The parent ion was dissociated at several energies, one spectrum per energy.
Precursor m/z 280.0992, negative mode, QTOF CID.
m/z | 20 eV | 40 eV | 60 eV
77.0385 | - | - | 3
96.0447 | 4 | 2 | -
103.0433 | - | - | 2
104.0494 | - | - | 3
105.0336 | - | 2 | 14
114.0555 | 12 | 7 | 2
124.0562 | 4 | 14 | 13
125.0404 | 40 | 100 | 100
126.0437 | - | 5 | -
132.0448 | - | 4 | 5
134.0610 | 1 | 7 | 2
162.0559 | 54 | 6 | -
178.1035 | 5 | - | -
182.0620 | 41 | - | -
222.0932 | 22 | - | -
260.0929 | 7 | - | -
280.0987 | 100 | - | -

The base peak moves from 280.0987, C14H15FNO4-, at the lowest energy to 125.0404, C7H6FO-, at the highest.
Q: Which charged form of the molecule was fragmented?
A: [M-H]-
Q: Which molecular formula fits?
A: C14H16FNO4
Q: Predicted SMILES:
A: Cc1ccc(F)c(OCC(=O)NC2CC(C(=O)O)C2)c1
